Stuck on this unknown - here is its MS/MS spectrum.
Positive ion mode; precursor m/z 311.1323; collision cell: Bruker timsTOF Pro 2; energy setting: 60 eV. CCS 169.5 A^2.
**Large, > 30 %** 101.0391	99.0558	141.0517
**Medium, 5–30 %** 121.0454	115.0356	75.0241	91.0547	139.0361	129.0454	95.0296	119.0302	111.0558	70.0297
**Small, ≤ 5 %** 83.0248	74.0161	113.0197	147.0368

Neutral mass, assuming [M+H]+: 311.1323 - 1.0073 = 310.1250 Da.
10 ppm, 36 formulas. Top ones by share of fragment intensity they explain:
C14H16F2N4O2 +2.9 ppm, 100%
C17H15FN4O +6.6 ppm, 79%
C13H18N4O5 -8.7 ppm, 81%
m/z 115.0356 unexplained by C13H18N4O5; explained by C14H16F2N4O2 as C6H5F2+.
Formula C14H16F2N4O2 matches the most product ion signal (+2.9 ppm, 8 rings plus double bonds).
Peak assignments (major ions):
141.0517 C8H7F2+, loss of C6H10N4O2
139.0361 C8H5F2+, loss of C6H12N4O2
115.0356 C6H5F2+, loss of C8H12N4O2
101.0391 C8H5+, loss of C6H12F2N4O2
99.0558 C4H7N2O+, loss of C10H10F2N2O
95.0296 C6H4F+, loss of C8H13FN4O2
91.0547 C7H7+, loss of C7H10F2N4O2; benzyl/tropylium
Bond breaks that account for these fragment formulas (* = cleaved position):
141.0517 *C(C)c1ccc(F)c(F)c1
139.0361 *C(C)c1ccc(F)c(F)c1
115.0356 *c1ccc(F)c(F)c1
99.0558 *Cc1nc(C)no1
The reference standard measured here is 1-[1-(3,4-difluorophenyl)ethyl]-3-[2-(3-methyl-1,2,4-oxadiazol-5-yl)ethyl]urea, C14H16F2N4O2, c1cc(F)c(F)cc1C(C)NC(=O)NCCc1nc(C)no1.
